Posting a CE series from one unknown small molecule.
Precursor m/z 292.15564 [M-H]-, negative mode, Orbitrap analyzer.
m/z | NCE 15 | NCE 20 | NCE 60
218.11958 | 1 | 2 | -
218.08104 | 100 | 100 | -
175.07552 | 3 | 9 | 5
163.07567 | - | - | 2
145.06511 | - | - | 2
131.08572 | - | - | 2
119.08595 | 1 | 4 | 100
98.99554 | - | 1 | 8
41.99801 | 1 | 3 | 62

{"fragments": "119.08595 C9H11-; 41.99801 CNO-", "formula": "C16H23NO4", "smiles": "Cc1cccc(C)c1CC(NC(=O)OC(C)(C)C)C(=O)O"}
